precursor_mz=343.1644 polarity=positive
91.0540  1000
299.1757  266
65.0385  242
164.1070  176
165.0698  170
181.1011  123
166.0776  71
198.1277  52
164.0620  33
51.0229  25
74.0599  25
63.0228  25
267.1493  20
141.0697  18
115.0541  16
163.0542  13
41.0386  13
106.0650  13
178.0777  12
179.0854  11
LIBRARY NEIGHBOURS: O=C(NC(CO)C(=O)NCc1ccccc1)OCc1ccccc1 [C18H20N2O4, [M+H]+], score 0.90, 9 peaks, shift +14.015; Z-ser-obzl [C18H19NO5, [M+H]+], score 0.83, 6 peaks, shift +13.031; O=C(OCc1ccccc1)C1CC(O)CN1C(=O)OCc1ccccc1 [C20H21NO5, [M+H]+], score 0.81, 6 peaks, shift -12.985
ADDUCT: [M+H]+
NEUTRAL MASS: 342.1580
FORMULA: C19H22N2O4
FRAGMENTS: 299.1757 C18H23N2O2+, 164.1070 C10H14NO+, 91.0540 C7H7+
DIAGNOSTIC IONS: 91.0540 = benzyl/tropylium
SMILES: COCC(NC(=O)OCc1ccccc1)C(=O)NCc1ccccc1
INSTRUMENT: Orbitrap ID-X, MSn scans merged into one pseudo-MS2
COLLISION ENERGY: merged NCE 15/20/40/60
